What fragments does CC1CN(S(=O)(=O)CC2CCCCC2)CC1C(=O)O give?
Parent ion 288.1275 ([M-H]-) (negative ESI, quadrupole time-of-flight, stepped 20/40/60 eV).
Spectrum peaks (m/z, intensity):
63.9636 ... 5 O2S-
64.9708 ... 6 HO2S-
91.9818 ... 9 CH2NO2S-
128.0720 ... 16 C6H10NO2-
148.0439 ... 12 C5H10NO2S-
161.0645 ... 5 C7H13O2S-
176.0751 ... 9 C7H14NO2S-
244.1379 ... 100 C12H22NO2S-
288.1276 ... 54 C13H22NO4S-
Collision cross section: 166.7
